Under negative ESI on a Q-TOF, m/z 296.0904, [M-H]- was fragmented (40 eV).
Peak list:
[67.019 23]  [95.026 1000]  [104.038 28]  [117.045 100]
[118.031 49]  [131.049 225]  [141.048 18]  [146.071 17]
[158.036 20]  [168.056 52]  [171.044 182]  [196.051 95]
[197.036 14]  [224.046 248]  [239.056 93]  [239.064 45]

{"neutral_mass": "297.0974", "precursor_ion": "C13H10N7O2-", "fragments": "196.051 C11H6N3O-; 168.056 C10H6N3-; 118.031 C7H4NO-; 95.026 C4H3N2O-", "formula": "C13H11N7O2", "rdbe": "12", "groups": "amide, benzene ring", "smiles": "Cn1nnnc1-c1cccc(NC(=O)c2ccc(=O)[nH]n2)c1"}
